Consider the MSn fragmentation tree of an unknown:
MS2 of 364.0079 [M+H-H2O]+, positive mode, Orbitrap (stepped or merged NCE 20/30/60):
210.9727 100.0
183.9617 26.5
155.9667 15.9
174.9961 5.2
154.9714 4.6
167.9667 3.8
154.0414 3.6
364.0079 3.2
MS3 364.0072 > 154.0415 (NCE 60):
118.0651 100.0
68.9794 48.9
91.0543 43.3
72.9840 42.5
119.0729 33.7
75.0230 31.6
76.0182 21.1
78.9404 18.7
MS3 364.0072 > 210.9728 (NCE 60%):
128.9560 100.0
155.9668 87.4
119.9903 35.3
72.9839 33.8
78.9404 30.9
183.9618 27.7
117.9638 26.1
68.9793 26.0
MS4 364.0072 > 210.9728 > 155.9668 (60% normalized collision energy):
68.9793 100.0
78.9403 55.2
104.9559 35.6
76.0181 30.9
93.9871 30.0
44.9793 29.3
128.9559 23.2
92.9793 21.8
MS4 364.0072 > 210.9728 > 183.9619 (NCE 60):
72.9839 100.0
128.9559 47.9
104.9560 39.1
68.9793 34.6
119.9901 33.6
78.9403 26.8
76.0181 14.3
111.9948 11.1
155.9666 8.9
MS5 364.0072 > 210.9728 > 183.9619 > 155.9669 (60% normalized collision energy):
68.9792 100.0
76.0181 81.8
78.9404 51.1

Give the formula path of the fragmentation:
C16H12Cl2N3OS+ -(C8H3ClN2OS)-> C8H9ClN+
C16H12Cl2N3OS+ -(C8H8ClN)-> C8H4ClN2OS+ -(C2HNO)-> C6H3ClNS+
C16H12Cl2N3OS+ -(C8H8ClN)-> C8H4ClN2OS+ -(CHN)-> C7H3ClNOS+ -(CO)-> C6H3ClNS+
Formula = C16H13Cl2N3O2S
Smiles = Clc1ccc(-c2[nH]ncc2C(=O)NCC(O)c2cccc(Cl)c2)s1
